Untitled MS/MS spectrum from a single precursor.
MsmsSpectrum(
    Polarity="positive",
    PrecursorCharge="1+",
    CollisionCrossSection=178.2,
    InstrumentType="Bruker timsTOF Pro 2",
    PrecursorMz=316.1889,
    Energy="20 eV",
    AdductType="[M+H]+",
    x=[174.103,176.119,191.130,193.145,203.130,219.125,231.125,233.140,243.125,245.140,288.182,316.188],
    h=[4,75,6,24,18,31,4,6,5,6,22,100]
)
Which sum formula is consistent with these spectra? C15H21N7O
Putative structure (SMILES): CCn1nncc1C(=O)N1CCCC1c1ccc(N(C)C)nn1
